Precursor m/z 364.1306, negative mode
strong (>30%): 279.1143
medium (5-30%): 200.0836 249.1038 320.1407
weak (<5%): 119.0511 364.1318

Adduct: [M-H]-
Formula: C20H19N3O4
Precursor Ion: C20H18N3O4-
Fragments: 320.1407 C19H18N3O2-; 200.0836 C11H10N3O-
Smiles: COc1ccc(CNC(=O)c2ccc(-n3nccc3C)cc2)cc1C(=O)O
Instrument: Bruker timsTOF Pro 2
Collision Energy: 20 eV
Ccs: 198.7
